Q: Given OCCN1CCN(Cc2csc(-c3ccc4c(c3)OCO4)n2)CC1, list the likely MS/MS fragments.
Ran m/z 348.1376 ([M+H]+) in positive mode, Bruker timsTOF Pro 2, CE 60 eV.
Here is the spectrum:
W (≤ 5 %) | 84.0686 [C4H8N2+] 100.0760 [C5H10NO+] 118.0295 121.0290 [C7H5O2+] 174.0554 188.0175 [C10H6NOS+]
M (5–30 %) | 70.9956 133.0111 160.0219 [C9H6NS+] 218.0275 [C11H8NO2S+]
S (> 30 %) | 148.0398
